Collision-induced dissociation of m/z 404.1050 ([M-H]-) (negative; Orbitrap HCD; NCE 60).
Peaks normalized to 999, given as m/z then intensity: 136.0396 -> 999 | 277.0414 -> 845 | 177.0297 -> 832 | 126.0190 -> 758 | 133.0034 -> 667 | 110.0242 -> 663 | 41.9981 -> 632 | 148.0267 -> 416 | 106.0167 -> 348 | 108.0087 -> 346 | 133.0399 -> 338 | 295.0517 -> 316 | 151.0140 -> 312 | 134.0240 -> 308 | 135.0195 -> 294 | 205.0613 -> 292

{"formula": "C19H17F2N3O5", "smiles": "CC1COC2Cn3cc(C(=O)NCc4ccc(F)cc4F)c(=O)c(O)c3C(=O)N12", "name": "Cabotegravir"}
